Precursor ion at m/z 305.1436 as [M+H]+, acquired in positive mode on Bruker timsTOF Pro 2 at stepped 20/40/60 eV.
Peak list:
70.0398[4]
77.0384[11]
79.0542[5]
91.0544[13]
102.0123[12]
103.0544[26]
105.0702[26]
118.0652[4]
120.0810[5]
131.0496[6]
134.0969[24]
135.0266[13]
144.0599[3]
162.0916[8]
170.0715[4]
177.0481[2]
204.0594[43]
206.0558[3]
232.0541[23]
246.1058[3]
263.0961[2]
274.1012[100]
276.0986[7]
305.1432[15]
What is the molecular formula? C15H20N4OS
Annotate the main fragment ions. 274.1012 C14H16N3OS+, 204.0594 C10H10N3S+, 103.0544 C8H7+
Proposed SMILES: N(C)C(=O)C(Cc1ccccc1)Sc1nncn1C(C)C
